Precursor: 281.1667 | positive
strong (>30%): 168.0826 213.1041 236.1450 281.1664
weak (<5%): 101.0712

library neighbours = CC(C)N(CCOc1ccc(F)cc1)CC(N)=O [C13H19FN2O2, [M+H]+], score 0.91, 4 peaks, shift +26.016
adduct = [M+H]+
neutral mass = 280.1587
formula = C15H21FN2O2
fragments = 236.1450 C14H19FNO+, 213.1041 C10H14FN2O2+, 168.0826 C9H11FNO+
groups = amide; tertiary amine; benzene ring; aryl fluoride
smiles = NC(=O)CN(CCOc1ccccc1F)C1CCCC1
instrument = Bruker timsTOF Pro 2
collision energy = 20 eV
ccs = 163.9
